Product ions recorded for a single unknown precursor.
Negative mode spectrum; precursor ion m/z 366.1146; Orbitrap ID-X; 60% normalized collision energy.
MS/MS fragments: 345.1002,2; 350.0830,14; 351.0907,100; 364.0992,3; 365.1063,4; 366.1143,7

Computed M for [M-H]-: 366.1146 + 1.0073 = 367.1219
For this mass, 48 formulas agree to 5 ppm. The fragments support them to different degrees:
C18H19F2NO5 -3.4 ppm, 100%
C14H15F6N5 -3.5 ppm, 100%
C9H21F3N5O5P -3.7 ppm, 100%
C22H14FN5 -3.9 ppm, 100%
C10H21ClF3N5O4 -4.2 ppm, 100%
Coverage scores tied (C22H14FN5, C14H15F6N5); formula set to C22H14FN5 (-3.9 ppm, RDBE 18).
Fragment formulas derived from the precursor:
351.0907 C21H10FN5-, loss of a methyl radical (CH3)
350.0830 C21H9FN5-, loss of CH4
Substructure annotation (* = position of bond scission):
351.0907 *c1[nH]c2ccc(F)cc2c1-c1nc2c3cccnc3c3ncccc3c2[nH]1
350.0830 *c1[nH]c2ccc(F)cc2c1-c1nc2c3cccnc3c3ncccc3c2[nH]1
Final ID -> Cc1[nH]c2ccc(F)cc2c1-c1nc2c3cccnc3c3ncccc3c2[nH]1 | C22H14FN5
